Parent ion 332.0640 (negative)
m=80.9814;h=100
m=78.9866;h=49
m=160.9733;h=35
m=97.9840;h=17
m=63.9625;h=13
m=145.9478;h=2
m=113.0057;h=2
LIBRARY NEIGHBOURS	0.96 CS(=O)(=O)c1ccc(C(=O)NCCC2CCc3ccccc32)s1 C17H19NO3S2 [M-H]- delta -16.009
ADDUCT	[M-H]-
NEUTRAL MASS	333.0705
FORMULA	C13H19NO5S2
FRAGMENTS	160.9733 C5H5O2S2-; 80.9814 C4HS-; 78.9866 CH3O2S-
SMILES	s1c(C(=O)N(CCC(=O)O)CC(C)C)ccc1S(C)(=O)=O
INSTRUMENT	Bruker timsTOF Pro 2
COLLISION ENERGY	60 eV
CCS	177.1
